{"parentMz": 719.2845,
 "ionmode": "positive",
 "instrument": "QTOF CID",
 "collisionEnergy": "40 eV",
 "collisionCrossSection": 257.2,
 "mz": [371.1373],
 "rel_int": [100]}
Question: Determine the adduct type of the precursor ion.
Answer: [2M+Na]+
Question: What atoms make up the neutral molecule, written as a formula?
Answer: C21H20N2O3
Question: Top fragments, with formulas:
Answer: 371.1373 C21H20N2NaO3+
